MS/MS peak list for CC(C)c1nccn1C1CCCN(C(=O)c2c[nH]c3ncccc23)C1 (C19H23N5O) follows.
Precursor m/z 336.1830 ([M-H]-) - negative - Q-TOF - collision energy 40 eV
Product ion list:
w (up to 5%): 94.0532 [C5H6N2-] 117.0461 [C7H5N2-] 144.0329 198.0667 [C11H8N3O-] | m (5 to 30%): 192.1504 [C11H18N3-] | s (over 30%): 109.0774 [C6H9N2-] 226.0987 [C13H12N3O-] 336.1836 [C19H22N5O-]
CCS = 183.8
